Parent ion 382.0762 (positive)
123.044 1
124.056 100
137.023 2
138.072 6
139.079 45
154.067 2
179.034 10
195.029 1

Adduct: [M+H]+. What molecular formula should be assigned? C17H16FNO6S. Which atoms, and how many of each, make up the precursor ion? C17H17FNO6S+. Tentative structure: CCN(c1cccc(F)c1)S(=O)(=O)c1cc2c(c(C(=O)O)c1)OCCO2. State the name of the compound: 7-[ethyl(3-fluorophenyl)sulfamoyl]-2,3-dihydro-1,4-benzodioxine-5-carboxylic acid. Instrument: Bruker timsTOF Pro 2. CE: 40 eV. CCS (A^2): 176.8.
